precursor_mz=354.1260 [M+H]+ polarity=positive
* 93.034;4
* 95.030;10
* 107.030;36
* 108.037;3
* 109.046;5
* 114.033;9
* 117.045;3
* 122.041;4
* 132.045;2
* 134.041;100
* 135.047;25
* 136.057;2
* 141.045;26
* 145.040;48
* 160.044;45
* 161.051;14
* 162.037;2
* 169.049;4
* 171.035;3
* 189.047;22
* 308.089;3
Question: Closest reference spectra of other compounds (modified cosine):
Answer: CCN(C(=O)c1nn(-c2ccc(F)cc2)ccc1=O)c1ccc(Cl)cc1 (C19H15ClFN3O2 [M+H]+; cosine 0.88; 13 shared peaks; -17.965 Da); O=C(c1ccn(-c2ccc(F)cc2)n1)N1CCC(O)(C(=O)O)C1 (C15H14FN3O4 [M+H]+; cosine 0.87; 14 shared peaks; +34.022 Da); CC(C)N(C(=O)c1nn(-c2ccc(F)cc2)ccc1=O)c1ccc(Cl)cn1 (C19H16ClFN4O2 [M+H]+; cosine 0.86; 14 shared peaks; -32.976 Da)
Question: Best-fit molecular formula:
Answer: C19H16FN3O3
Question: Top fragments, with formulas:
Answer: 189.047 C10H6FN2O+; 160.044 C9H5FN2+; 141.045 C9H5N2+; 109.046 C7H6F+; 95.030 C6H4F+
Question: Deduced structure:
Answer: c1cc(F)ccc1-n1ccc(=O)c(C(=O)Nc2ccccc2OCC)n1
Question: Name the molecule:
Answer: N-(2-ethoxyphenyl)-1-(4-fluorophenyl)-4-oxo-1,4-dihydropyridazine-3-carboxamide
Question: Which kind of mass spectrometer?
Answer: Bruker timsTOF Pro 2
Question: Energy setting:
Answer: 60 eV
Question: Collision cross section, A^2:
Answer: 250.6
